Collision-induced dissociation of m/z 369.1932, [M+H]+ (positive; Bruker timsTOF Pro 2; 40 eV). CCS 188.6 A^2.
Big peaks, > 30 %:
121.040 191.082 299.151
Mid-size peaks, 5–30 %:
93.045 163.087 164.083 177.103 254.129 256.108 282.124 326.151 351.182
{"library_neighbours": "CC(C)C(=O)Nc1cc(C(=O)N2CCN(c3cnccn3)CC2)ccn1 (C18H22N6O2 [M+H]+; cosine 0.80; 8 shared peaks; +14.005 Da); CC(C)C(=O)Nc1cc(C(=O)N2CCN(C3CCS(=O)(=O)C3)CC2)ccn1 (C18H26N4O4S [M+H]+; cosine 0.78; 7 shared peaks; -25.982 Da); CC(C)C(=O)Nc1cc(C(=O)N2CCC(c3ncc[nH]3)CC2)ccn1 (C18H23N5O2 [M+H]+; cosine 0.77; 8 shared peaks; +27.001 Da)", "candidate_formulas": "C19H29ClN2O3 (-2.0 ppm), C20H24N4O3 (+2.9 ppm), C8H24F4N10S (+4.6 ppm), C15H30FN2O5P (-4.7 ppm); 56 CHNOPSFCl formulas within 10 ppm", "formula": "C20H24N4O3", "fragments": "299.151 C16H19N4O2+, 256.108 C14H14N3O2+, 254.129 C15H16N3O+, 191.082 C10H11N2O2+, 177.103 C10H13N2O+, 164.083 C8H10N3O+, 163.087 C9H11N2O+, 121.040 C6H5N2O+", "smiles": "CC(C)C(=O)Nc1cc(C(=O)N2CCN(c3cccc(O)c3)CC2)ccn1"}
